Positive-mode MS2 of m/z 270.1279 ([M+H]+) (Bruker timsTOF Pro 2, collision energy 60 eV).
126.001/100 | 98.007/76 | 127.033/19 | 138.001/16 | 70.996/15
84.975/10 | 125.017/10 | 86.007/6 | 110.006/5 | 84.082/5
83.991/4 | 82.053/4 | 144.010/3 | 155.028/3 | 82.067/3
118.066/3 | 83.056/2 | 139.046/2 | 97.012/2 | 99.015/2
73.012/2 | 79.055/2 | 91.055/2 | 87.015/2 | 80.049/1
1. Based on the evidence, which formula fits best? C12H19N3O2S
2. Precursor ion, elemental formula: C12H20N3O2S+
3. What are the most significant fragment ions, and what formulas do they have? 138.001 C6H4NOS+, 127.033 C5H7N2S+, 126.001 C5H4NOS+, 125.017 C5H5N2S+, 98.007 C4H4NS+
4. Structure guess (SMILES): CC1(C)CN(C(=O)c2csc(CCN)n2)CCO1
5. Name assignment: 2-[4-(2,2-dimethylmorpholine-4-carbonyl)-1,3-thiazol-2-yl]ethan-1-amine
